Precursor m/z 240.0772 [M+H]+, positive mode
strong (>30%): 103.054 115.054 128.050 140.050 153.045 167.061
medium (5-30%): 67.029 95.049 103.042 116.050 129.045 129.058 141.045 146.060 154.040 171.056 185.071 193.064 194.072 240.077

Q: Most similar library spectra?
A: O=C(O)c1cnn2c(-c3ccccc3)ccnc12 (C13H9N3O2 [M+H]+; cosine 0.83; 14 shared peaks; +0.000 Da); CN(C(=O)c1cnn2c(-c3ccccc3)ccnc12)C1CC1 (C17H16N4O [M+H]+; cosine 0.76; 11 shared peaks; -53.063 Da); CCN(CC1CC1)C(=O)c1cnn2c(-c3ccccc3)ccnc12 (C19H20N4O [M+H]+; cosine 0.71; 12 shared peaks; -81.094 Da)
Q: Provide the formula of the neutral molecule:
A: C13H9N3O2
Q: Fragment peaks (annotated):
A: 194.072 C12H8N3+; 193.064 C12H7N3+
Q: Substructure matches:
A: carboxylic acid; benzene ring; pyrazole; pyrimidine
Q: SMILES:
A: O=C(O)c1cc2nccc(-c3ccccc3)n2n1
Q: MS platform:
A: Orbitrap ID-X
Q: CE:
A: 60% (normalized)
